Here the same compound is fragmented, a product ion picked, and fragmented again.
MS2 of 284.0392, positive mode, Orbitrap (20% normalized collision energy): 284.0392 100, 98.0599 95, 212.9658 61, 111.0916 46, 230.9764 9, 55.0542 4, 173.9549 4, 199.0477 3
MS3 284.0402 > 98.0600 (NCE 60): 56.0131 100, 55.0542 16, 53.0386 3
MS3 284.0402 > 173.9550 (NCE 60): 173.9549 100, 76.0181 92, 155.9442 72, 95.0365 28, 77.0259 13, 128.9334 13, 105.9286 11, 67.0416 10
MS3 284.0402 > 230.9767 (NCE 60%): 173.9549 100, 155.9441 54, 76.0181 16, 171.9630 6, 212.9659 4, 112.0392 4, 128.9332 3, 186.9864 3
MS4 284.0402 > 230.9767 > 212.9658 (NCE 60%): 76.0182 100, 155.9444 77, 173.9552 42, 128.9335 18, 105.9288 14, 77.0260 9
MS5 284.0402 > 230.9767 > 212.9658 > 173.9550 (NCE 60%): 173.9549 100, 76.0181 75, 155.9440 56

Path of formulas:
C11H15BrN3O+ -(C6H7BrN2)-> C5H8NO+
Identify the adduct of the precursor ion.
[M+H]+
Which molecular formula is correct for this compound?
C11H14BrN3O
Compound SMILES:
CN(C(=O)N1CCCC1)c1ccc(Br)cn1
